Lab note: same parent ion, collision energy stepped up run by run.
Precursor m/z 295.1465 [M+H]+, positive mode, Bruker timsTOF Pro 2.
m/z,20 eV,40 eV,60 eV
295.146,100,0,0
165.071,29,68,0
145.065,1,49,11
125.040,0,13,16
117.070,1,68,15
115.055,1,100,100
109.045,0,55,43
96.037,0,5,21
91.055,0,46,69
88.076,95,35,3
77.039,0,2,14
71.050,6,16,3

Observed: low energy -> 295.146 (C15H20FN2O3+) base peak; high energy -> 115.055 (C9H7+) base peak.
Question: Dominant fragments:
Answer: 165.071 C10H10FO+; 145.065 C10H9O+; 125.040 C7H6FO+; 117.070 C9H9+; 115.055 C9H7+; 109.045 C7H6F+; 96.037 C6H5F+; 88.076 C4H10NO+
Question: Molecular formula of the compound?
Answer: C15H19FN2O3
Question: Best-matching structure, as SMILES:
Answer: N(C(=O)NCc1cccc(OC2CC2)c1F)C1CCOC1
